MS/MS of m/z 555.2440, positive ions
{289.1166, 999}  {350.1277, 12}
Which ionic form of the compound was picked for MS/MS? [2M+Na]+
Molecule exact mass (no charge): 266.1267
Formula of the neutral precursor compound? C13H18N2O4
Note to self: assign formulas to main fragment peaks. 289.1166 C13H18N2NaO4+
How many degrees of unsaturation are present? 6
Which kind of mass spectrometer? Bruker timsTOF Pro 2
Which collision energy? 20 eV
CCS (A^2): 223.5
